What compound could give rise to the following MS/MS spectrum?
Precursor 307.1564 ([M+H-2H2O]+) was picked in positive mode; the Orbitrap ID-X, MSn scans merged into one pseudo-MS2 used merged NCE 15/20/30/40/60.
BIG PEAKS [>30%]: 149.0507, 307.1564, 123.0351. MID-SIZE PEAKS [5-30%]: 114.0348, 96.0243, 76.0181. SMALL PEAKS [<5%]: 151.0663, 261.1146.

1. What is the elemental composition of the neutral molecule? C18H22N4O3
2. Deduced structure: Cc1cc(=O)n(CC(=O)N(C)c2ccccc2)c(N2CCOCC2)n1
3. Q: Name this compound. N-METHYL-2-[4-METHYL-2-(MORPHOLIN-4-YL)-6-OXO-1,6-DIHYDROPYRIMIDIN-1-YL]-N-PHENYLACETAMIDE
